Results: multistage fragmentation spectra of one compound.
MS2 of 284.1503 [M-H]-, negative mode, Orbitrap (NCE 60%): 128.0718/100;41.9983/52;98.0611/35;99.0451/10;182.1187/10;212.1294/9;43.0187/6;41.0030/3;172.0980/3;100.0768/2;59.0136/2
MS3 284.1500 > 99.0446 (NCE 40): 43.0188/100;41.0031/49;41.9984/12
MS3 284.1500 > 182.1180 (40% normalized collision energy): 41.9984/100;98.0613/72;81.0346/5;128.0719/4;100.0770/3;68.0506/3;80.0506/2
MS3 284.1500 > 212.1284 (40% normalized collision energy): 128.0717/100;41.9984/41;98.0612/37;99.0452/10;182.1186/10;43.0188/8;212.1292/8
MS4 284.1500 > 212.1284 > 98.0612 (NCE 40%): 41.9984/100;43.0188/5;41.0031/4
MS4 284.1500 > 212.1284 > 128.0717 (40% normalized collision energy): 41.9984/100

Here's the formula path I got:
C14H22NO5- -(C9H15NO3)-> C5H7O2-
C14H22NO5- -(C4H6O3)-> C10H16NO2-
C14H22NO5- -(C3H4O2)-> C11H18NO3- -(C6H10O2)-> C5H8NO-
C14H22NO5- -(C3H4O2)-> C11H18NO3- -(C5H8O)-> C6H10NO2-
FORMULA	C14H23NO5
SMILES	O=C(O)CCN(CC1CCCO1)C(=O)C1CCCOC1
